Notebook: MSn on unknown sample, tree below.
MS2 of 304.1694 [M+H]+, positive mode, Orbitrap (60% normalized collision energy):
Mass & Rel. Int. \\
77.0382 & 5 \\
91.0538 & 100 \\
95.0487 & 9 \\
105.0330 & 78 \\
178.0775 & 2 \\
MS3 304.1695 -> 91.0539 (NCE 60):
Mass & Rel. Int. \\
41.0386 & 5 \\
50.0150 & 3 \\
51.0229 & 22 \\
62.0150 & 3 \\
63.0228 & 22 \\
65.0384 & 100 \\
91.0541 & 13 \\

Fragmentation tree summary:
C21H22NO+ -(C14H15NO)-> C7H7+
FORMULA	C21H21NO
SMILES	OC(c1ccccc1)C(NCc1ccccc1)c1ccccc1
